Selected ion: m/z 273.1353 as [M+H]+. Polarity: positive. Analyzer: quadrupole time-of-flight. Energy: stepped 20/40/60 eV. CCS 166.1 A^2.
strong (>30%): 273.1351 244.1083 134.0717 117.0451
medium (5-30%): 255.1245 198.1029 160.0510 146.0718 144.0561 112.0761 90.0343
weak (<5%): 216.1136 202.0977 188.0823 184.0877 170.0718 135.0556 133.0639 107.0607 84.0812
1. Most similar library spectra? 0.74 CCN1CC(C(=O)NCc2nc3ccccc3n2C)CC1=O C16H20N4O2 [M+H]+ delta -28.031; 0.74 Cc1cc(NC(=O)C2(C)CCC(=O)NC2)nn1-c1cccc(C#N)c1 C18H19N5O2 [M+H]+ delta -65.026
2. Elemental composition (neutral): C14H16N4O2
3. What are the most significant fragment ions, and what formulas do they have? 255.1245 C14H15N4O+, 244.1083 C13H14N3O2+, 198.1029 C12H12N3+, 146.0718 C8H8N3+, 144.0561 C8H6N3+, 134.0717 C7H8N3+, 117.0451 C7H5N2+, 112.0761 C6H10NO+
4. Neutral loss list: H2O (water) to 255.1245
5. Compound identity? 3-methyl-6-oxo-N-{1H-pyrrolo[2,3-c]pyridin-5-yl}piperidine-3-carboxamide
6. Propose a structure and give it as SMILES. N1CC(C)(C(=O)Nc2cc3cc[nH]c3cn2)CCC1=O
